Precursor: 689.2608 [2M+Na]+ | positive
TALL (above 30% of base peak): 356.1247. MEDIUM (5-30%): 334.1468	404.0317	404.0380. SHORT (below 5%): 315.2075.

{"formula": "C16H19F4NO2", "instrument": "Bruker timsTOF Pro 2", "collision_energy": "20 eV", "ccs": "239.5"}
